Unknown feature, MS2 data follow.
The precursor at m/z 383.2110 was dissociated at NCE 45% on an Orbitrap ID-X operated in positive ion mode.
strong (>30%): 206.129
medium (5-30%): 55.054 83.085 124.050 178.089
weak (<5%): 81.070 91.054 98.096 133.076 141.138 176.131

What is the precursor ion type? [M+H]+. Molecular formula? C18H30N4O3S. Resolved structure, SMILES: S(C)(=O)(=O)CC1CCCN(C(=O)Nc2cn(C)nc2C2CCCCC2)C1.
